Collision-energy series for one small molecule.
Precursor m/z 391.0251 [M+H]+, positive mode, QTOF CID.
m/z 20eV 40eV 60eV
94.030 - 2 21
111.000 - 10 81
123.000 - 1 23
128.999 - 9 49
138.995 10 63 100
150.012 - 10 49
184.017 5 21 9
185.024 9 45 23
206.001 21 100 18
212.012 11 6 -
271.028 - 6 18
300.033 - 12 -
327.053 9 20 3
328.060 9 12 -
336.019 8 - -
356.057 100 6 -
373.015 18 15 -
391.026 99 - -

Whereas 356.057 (C18H13ClN2O4+) is the most intense fragment under gentle conditions, 138.995 (C7H4ClO+) prevails under harsh ones.
{"fragments": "373.015 C18H11Cl2N2O3+, 356.057 C18H13ClN2O4+, 328.060 C17H13ClN2O3+, 327.053 C17H12ClN2O3+, 212.012 C9H7ClNO3+, 206.001 C10H5ClNO2+, 184.017 C8H7ClNO2+, 150.012 C8H5ClN+", "formula": "C18H12Cl2N2O4", "smiles": "O=C(Nc1cc2c(cc1Cl)OCCO2)c1cc(-c2cccc(Cl)c2)on1"}
